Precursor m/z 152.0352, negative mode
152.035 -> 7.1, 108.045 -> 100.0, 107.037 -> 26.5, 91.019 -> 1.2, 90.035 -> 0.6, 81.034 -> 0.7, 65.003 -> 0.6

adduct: [M-H]-
formula: C7H7NO3
fragments: 108.045 C6H6NO-; 107.037 C6H5NO-
neutral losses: CO2 (carbon dioxide) to 108.045
groups: carboxylic acid, phenol, aniline nitrogen, benzene ring
smiles: Nc1cc(C(=O)O)ccc1O
name: 3-Amino-4-hydroxybenzoic acid
reported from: Streptomyces griseus
instrument: Orbitrap ID-X, MSn scans merged into one pseudo-MS2
collision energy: stepped or merged NCE 20/30/40/60
